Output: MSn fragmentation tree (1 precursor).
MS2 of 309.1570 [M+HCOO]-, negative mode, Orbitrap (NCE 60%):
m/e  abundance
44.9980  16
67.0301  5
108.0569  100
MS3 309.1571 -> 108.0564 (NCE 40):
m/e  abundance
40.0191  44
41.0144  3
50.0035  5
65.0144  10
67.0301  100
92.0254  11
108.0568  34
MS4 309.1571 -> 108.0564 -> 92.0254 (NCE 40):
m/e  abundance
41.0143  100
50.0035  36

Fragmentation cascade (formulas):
C14H21N4O4- -(C9H15NO4)-> C5H6N3- -(CH4)-> C4H2N3-
Empirical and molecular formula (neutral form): C13H20N4O2. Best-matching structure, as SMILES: Cc1nccc(NC(=O)NC(C)C2CCOCC2)n1.
